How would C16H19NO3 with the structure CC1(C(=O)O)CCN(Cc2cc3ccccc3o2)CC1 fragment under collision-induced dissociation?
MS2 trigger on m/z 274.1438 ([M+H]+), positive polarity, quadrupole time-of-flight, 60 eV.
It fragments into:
strong (>30%): 77.0389 [C6H5+] 103.0546 [C8H7+] 131.0496 [C9H7O+]
medium (5-30%): 102.0463 [C8H6+] 105.0334 [C7H5O+]
